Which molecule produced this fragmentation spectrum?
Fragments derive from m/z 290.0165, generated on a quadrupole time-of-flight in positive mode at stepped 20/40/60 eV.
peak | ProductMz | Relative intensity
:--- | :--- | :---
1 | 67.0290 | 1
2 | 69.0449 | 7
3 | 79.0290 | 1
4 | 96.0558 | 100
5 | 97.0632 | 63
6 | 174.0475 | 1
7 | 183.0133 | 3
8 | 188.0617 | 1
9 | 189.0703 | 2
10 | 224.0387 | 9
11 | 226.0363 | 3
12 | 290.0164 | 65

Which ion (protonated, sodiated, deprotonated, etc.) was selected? [M+H]+. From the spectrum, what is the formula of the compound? C10H9ClFN3O2S. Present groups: aniline nitrogen; sulfonamide; benzene ring; pyrazole; aryl fluoride; aryl chloride. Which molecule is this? 4-chloro-2-fluoro-N-(1-methyl-1H-pyrazol-3-yl)benzene-1-sulfonamide. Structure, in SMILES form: Cn1ccc(NS(=O)(=O)c2ccc(Cl)cc2F)n1.
